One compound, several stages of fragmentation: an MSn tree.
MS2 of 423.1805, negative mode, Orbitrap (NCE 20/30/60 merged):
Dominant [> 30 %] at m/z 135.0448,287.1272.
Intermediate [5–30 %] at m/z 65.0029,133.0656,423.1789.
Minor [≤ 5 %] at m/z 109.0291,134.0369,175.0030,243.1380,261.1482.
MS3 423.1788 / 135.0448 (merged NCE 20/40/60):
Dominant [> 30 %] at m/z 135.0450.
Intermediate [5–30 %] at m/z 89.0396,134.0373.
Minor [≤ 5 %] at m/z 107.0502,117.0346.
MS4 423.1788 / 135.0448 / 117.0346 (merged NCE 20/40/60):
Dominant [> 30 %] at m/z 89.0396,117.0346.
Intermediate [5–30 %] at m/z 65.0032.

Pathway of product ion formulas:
C25H27O6-, minus C17H20O4 gives C8H7O2-, minus H2O gives C8H5O-
{"adduct": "[M-H]-", "formula": "C25H28O6", "name": "Monotesone B", "smiles": "CC(C)=CCc1c(O)c(CC=C(C)C)c2c(c1O)C(=O)CC(c1cc(O)cc(O)c1)O2", "reported_from": "Monotes engleri"}
